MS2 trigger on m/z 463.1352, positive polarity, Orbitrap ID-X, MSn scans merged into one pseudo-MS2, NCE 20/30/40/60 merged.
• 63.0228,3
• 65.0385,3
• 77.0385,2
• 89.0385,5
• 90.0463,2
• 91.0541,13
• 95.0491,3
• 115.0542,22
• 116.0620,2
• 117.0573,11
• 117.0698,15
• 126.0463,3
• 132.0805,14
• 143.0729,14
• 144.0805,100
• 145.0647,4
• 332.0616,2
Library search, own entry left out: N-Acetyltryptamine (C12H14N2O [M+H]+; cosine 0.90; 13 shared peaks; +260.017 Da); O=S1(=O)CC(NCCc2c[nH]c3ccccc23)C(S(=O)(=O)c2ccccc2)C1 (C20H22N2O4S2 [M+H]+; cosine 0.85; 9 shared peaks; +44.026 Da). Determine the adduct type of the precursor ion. [M+H]+. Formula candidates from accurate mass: C14H28ClN4O9P (-0.7 ppm), C22H26N2O5S2 (-0.8 ppm), C21H22N2O10 (+1.0 ppm), C18H19F5N6OS (+3.9 ppm), C24H28Cl2N2OS (-4.4 ppm); 176 CHNOPSFCl formulas within 5 ppm. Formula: C22H26N2O5S2. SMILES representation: COc1ccc(S(=O)(=O)C2CS(=O)(=O)CC2NCCc2c[nH]c3ccccc23)cc1C.
